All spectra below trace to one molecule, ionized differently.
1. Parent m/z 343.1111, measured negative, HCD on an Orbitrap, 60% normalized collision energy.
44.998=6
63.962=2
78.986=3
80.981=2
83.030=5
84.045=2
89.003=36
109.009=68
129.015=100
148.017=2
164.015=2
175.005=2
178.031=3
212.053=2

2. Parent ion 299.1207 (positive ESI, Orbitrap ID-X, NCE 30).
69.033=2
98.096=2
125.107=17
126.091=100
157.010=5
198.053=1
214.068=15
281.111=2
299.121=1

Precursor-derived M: 298.1129 from 343.1111 as [M+HCOO]-; 298.1134 from 299.1207 as [M+H]+.
1. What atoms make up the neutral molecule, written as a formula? C14H16F2N2O3
2. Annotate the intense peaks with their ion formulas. from the [M+HCOO]- precursor, 178.031 C9H5FNO2-, 129.015 C6H3F2O-, 109.009 C6H2FO-, 89.003 C6HO-, 83.030 C5H4F-
3. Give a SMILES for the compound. CC(CN1CCCC1=O)NC(=O)c1c(F)ccc(O)c1F
